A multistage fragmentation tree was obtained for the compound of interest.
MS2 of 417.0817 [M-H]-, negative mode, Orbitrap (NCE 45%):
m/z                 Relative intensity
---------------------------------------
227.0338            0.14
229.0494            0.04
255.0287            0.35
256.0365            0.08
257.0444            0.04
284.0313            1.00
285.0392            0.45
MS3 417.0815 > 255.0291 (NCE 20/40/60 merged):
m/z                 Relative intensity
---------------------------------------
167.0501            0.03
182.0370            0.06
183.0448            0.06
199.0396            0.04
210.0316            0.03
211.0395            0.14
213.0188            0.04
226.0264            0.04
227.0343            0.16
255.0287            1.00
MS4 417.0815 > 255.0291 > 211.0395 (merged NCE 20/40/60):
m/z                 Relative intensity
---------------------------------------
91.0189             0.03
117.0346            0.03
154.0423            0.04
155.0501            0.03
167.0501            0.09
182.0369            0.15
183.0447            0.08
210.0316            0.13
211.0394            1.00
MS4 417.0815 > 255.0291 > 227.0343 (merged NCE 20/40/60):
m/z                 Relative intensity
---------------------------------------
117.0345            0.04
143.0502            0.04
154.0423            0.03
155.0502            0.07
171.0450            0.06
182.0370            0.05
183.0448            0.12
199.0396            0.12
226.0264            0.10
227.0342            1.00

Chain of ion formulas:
C20H17O10- -(C6H10O5)-> C14H7O5- -(CO2)-> C13H7O3-
C20H17O10- -(C6H10O5)-> C14H7O5- -(CO)-> C13H7O4-
{"formula": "C20H18O10", "class": "Flavonoid glycosides", "np_class": "Shikimates and Phenylpropanoids / Flavonoids / Flavonols", "smiles": "O=c1c(OC2OC(CO)C(O)C2O)c(-c2ccc(O)cc2)oc2cc(O)cc(O)c12", "name": "Juglanin"}
